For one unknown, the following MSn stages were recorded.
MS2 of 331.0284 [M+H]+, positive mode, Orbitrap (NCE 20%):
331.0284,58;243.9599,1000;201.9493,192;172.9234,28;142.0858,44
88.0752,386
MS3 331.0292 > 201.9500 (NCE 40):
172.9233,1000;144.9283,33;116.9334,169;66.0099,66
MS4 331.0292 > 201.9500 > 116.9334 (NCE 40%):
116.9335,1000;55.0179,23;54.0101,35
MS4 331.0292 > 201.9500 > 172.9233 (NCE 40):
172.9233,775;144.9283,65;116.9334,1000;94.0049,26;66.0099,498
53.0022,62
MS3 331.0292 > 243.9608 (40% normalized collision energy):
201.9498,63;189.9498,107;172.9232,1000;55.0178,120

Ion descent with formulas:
C12H16BrN2O4+ -(C6H11NO2)-> C6H5BrNO2+ -(C3H3NO2)-> C3H2Br+
C12H16BrN2O4+ -(C6H11NO2)-> C6H5BrNO2+ -(CH3N)-> C5H2BrO2+
C12H16BrN2O4+ -(C4H9NO)-> C8H7BrNO3+
Formula	C12H15BrN2O4
Smiles	O=C(CCNC(=O)c1ccc(Br)o1)N1CCOCC1
Name	5-bromo-N-[3-(morpholin-4-yl)-3-oxopropyl]furan-2-carboxamide
